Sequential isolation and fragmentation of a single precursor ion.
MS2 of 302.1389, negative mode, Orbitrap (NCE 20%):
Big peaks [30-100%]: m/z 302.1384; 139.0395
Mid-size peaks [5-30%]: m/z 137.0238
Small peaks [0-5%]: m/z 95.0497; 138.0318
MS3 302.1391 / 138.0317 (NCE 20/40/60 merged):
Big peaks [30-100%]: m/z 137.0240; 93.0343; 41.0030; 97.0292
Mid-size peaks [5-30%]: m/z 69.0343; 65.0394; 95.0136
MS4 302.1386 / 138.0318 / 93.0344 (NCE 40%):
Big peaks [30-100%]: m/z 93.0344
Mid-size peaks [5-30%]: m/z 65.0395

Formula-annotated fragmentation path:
C17H20NO4-, minus C10H14NO gives C7H6O3-, minus CHO2 gives C6H5O-
{"adduct": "[M-H]-", "formula": "C17H21NO4", "smiles": "CC(Cc1ccc(O)cc1)NCC(O)c1cc(O)cc(O)c1", "name": "fenoterol"}
